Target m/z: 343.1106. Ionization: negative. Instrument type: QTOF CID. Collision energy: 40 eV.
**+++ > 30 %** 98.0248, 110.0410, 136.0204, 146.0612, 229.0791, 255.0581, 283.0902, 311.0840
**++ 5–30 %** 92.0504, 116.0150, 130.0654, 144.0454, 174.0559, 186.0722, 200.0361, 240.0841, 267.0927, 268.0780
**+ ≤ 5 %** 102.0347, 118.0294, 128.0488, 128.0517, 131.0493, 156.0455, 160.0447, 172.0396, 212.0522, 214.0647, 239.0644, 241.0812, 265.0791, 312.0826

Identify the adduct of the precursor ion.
[M-H]-
State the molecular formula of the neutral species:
C18H17FN2O4
Structure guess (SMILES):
c1c(F)cccc1NC(=O)c1cccc(NC(=O)CCC(=O)OC)c1
